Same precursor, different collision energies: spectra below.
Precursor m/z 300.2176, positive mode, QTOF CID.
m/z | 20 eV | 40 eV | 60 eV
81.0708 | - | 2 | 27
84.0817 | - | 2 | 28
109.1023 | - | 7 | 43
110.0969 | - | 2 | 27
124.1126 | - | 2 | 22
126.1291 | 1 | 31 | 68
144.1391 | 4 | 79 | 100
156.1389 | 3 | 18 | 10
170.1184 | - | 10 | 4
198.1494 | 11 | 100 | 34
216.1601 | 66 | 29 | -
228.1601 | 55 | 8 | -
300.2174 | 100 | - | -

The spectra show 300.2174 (C16H30NO4+) as the strongest signal at low energy, with 144.1391 (C8H18NO+) taking its place at high energy.
{"adduct": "[M+H]+", "fragments": "228.1601 C12H22NO3+; 216.1601 C11H22NO3+; 198.1494 C11H20NO2+; 170.1184 C9H16NO2+; 156.1389 C9H18NO+; 144.1391 C8H18NO+; 126.1291 C8H16N+; 124.1126 C8H14N+", "formula": "C16H29NO4", "smiles": "CC(C)C1(CO)CCN(C(=O)CCOC2CCOCC2)C1"}
